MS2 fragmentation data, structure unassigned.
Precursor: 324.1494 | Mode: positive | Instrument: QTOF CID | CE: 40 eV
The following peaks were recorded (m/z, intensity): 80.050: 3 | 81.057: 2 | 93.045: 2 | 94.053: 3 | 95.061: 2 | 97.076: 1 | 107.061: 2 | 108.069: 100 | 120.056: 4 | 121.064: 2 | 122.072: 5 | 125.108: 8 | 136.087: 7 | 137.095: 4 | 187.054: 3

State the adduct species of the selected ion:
[M+H]+
What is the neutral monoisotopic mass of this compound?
323.1416
Annotate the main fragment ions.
136.087 C7H10N3+, 125.108 C7H13N2+, 122.072 C6H8N3+, 120.056 C6H6N3+, 108.069 C6H8N2+
State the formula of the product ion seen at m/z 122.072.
C6H8N3+
Neutral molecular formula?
C14H21N5O2S
Suggested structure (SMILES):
CCn1nc(C)c(S(=O)(=O)Nc2cccnc2N(C)C)c1C
